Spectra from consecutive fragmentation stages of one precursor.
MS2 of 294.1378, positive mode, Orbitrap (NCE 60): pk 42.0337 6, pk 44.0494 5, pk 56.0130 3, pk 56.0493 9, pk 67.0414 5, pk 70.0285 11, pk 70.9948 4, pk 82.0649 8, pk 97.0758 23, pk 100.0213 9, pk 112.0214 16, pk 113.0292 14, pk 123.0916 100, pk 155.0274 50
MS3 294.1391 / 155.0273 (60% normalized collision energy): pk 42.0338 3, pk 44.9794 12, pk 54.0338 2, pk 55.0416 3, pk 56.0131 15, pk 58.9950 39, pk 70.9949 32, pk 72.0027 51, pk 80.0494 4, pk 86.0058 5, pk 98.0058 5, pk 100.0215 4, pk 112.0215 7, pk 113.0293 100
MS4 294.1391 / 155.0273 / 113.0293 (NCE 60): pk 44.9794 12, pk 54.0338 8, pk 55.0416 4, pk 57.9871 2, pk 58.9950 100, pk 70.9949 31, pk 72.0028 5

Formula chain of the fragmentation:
C13H20N5OS+, minus C7H13N3 gives C6H7N2OS+, minus CNO gives C5H7NS+
State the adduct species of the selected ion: [M+H]+
Identify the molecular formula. C13H19N5OS
In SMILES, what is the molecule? Cc1ncc(CNC(=O)NC(C)c2cnn(C)c2C)s1
